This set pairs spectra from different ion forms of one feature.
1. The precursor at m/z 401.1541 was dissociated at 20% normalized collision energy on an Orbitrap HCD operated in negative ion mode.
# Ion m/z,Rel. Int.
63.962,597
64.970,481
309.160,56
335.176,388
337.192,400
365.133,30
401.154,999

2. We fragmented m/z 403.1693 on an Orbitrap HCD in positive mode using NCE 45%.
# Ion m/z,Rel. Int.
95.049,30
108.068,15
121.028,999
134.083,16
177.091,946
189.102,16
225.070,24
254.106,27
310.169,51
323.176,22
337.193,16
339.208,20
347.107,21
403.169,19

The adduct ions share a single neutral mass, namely 402.1614 from 401.1541 as [M-H]-; 402.1620 from 403.1693 as [M+H]+.
FORMULA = C21H26N2O4S
FRAGMENTS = from the [M-H]- precursor, 337.192 C21H25N2O2-; 335.176 C21H23N2O2-; 309.160 C19H21N2O2-; 64.970 HO2S-; 63.962 O2S-
SMILES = CCCCOc1ccc(C(=O)Nc2ccc(N3CCCCS3(=O)=O)cc2)cc1
